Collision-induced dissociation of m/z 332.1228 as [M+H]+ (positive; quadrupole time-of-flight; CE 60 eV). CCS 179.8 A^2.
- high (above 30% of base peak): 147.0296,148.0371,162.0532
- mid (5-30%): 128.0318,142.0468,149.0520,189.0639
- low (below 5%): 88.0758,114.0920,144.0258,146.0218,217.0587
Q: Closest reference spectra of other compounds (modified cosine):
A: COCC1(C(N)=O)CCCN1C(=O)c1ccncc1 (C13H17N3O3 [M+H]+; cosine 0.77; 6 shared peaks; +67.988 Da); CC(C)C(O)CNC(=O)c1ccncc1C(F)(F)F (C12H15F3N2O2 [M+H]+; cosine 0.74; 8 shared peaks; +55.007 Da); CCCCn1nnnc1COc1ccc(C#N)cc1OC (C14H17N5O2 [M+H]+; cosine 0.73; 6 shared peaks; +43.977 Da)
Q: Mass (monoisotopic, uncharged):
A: 331.1144
Q: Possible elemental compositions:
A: C11H18ClN7O3 (-1.3 ppm), C14H16F3N3O3 (+3.5 ppm), C9H17ClF3N7O (+6.0 ppm), C10H23Cl2N5O3 (-6.9 ppm), C13H24ClF2NO2S (-8.8 ppm); 58 CHNOPSFCl formulas within 10 ppm
Q: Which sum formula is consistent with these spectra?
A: C14H16F3N3O3
Q: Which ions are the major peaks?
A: 217.0587 C9H8F3N2O+; 189.0639 C8H8F3N2+; 148.0371 C6H5F3N+; 147.0296 C6H4F3N+; 146.0218 C6H3F3N+
Q: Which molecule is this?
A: N-[1-(morpholin-4-yl)-1-oxopropan-2-yl]-3-(trifluoromethyl)pyridine-4-carboxamide
Q: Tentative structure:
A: CC(NC(=O)c1ccncc1C(F)(F)F)C(=O)N1CCOCC1
